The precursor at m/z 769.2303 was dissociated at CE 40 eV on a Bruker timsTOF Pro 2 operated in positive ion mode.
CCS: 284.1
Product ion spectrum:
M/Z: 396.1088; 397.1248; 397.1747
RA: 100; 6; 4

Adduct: [2M+Na]+. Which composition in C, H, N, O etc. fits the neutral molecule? C19H20ClN3O3.
